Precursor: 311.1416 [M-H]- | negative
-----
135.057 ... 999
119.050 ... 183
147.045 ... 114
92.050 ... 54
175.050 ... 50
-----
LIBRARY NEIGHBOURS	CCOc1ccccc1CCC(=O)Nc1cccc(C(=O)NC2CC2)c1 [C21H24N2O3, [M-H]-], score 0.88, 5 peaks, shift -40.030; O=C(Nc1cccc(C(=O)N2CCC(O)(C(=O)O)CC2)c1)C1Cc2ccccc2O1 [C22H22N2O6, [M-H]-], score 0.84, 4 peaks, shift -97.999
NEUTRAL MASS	312.1474
FORMULA	C18H20N2O3
FRAGMENTS	175.050 C9H7N2O2-; 147.045 C9H7O2-; 135.057 C7H7N2O-; 119.050 C8H7O-; 92.050 C6H6N-
SMILES	CCOc1ccccc1CCC(=O)Nc1cccc(C(N)=O)c1
NAME	3-[3-(2-ethoxyphenyl)propanamido]benzamide
INSTRUMENT	Bruker timsTOF Pro 2
COLLISION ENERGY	40 eV
CCS	179.9
